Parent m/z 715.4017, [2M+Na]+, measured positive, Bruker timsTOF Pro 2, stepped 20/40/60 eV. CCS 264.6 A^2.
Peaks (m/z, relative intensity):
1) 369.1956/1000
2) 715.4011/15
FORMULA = C20H27FN2O2
